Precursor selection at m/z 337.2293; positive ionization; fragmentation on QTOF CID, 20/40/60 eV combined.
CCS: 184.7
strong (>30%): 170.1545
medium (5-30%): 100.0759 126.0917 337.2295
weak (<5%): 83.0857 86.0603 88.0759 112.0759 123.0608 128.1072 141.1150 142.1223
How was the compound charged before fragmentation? [M+H]+. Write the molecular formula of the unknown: C19H29FN2O2. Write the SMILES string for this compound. CCC(CC)C(C(=O)NCc1ccc(F)c(C)c1)N1CCOCC1. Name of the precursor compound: 3-ethyl-N-[(4-fluoro-3-methylphenyl)methyl]-2-(morpholin-4-yl)pentanamide.
